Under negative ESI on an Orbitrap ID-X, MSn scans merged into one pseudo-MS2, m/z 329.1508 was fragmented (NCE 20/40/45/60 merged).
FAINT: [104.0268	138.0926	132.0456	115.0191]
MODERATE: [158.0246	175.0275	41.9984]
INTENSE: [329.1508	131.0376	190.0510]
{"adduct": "[M-H]-", "candidate_formulas": "C18H22N2O4 (+0.4 ppm), C11H28ClN4O3P (-2.1 ppm), C12H23N6O3P (+3.5 ppm), C15H29ClF2OS (-4.5 ppm); 23 CHNOPSFCl formulas within 5 ppm", "formula": "C18H22N2O4", "diagnostic_ions": "41.9984 = cyanate", "smiles": "C1CNCCC1CCC(=O)Nc1ccc2oc(C(=O)OC)cc2c1"}
